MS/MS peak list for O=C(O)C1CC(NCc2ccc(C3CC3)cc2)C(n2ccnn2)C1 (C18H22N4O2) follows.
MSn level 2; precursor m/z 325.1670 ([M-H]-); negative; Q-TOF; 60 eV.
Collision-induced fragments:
strong (>30%): 68.027 [C2H2N3-]
medium (5-30%): 65.040 [C5H5-] 117.070 [C9H9-]
weak (<5%): 106.065 [C7H8N-] 133.076
Collision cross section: 187.8
